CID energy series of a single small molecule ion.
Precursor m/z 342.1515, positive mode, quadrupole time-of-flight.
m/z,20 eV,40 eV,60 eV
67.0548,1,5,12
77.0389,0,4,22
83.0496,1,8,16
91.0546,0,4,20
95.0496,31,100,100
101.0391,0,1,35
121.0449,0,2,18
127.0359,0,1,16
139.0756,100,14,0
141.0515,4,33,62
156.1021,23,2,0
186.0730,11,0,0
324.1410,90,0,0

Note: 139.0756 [C8H11O2+] is the top peak at low CE, replaced by 95.0496 [C6H7O+] once the energy is high.
1. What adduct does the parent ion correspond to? [M+H]+
2. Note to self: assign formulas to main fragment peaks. 324.1410 C17H20F2NO3+, 186.0730 C9H10F2NO+, 156.1021 C8H14NO2+, 141.0515 C8H7F2+, 139.0756 C8H11O2+, 127.0359 C7H5F2+, 121.0449 C8H6F+, 101.0391 C8H5+
3. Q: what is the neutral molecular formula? C17H21F2NO4
4. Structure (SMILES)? O=C(CCc1cccc(F)c1F)NCC(C(=O)O)C1CCOCC1
